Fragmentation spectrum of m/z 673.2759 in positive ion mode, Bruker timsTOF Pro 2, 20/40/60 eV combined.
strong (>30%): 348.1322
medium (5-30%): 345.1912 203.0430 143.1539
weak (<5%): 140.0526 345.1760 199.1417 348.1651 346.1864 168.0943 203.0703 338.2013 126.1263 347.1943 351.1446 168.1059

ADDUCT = [2M+Na]+
NEUTRAL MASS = 325.1426
FORMULA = C18H19N3O3
FRAGMENTS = 348.1322 C18H19N3NaO3+
SMILES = NC(=O)CC1CCN(C(=O)c2ncccc2Oc2ccccc2)C1
NAME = 2-[1-(3-phenoxypyridine-2-carbonyl)pyrrolidin-3-yl]acetamide
